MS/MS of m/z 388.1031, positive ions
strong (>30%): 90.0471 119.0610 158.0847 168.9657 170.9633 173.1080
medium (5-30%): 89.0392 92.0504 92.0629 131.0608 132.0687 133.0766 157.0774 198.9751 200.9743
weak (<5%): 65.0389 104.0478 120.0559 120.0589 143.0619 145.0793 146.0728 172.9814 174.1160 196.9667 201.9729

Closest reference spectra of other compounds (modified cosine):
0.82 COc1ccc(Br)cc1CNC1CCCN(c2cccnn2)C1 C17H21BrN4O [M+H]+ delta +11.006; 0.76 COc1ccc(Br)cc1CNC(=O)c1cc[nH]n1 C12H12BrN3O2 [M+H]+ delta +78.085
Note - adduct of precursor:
[M+H]+
Composition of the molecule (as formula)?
C19H22BrN3O
Elemental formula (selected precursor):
C19H23BrN3O+
Formula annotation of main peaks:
168.9657 C7H6Br+, 119.0610 C7H7N2+, 90.0471 C7H6+
Structure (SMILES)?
COc1ccc(Br)cc1CNC(c1nc2ccccc2[nH]1)C(C)C
Instrument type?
Bruker timsTOF Pro 2
Which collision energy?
60 eV
Collision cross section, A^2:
181.1
